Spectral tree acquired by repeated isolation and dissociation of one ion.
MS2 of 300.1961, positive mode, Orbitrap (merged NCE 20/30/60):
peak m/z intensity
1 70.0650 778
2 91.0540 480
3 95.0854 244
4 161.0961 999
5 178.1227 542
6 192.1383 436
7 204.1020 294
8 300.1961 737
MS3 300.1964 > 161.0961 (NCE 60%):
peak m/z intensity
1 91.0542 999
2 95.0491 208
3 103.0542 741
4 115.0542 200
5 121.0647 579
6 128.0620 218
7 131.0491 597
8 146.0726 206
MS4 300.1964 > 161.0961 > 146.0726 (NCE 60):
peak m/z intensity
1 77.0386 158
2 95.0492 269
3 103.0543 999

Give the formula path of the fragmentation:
C19H26NO2+ -(C8H13NO)-> C11H13O+ -(CH3)-> C10H10O+
ADDUCT	[M+H-H2O]+
FORMULA	C19H27NO3
SMILES	COc1ccccc1C1CCCN1C(=O)CC1(O)CCCCC1
